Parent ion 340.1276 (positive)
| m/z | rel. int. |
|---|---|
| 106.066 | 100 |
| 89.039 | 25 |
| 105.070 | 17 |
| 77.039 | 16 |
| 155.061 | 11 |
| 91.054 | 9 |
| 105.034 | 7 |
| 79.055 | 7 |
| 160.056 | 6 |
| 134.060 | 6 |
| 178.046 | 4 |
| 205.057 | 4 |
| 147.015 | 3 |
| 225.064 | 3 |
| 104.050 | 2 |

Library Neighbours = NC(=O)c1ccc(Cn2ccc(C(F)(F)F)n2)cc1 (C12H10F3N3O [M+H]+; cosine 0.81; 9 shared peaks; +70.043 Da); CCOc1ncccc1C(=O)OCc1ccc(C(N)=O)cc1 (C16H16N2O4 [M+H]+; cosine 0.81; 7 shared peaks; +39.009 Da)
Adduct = [M+H]+
Candidate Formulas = C16H16F3N3O2 (+2.5 ppm), C12H23Cl2N5O2 (-7.5 ppm), C13H25NO5S2 (+8.6 ppm); 64 CHNOPSFCl formulas within 10 ppm
Formula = C16H16F3N3O2
Smiles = O=C(NC1CC(O)C1)c1ccc(Cn2ccc(C(F)(F)F)n2)cc1
Instrument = Bruker timsTOF Pro 2
Collision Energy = 60 eV
Ccs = 187.4
